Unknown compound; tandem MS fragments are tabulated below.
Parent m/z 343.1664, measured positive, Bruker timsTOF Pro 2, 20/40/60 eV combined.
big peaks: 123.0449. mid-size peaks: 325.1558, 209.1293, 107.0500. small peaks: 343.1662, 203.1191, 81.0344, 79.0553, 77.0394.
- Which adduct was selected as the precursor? [M+H]+
- Neutral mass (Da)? 342.1580
- Which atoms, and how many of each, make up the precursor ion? C19H23N2O4+
- Which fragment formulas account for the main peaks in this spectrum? 209.1293 C11H17N2O2+, 123.0449 C7H7O2+, 107.0500 C7H7O+
- Any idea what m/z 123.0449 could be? C7H7O2+
- Name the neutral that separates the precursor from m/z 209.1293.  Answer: C8H6O2
- Diagnostic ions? 77.0394 = phenyl
- Elemental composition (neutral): C19H22N2O4
- Sum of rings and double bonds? 10
- Please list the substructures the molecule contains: amide; phenol; benzene ring; piperazine; furan
- Proposed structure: Cc1cc(C(=O)N2CCN(C(=O)Cc3ccccc3O)CC2)c(C)o1
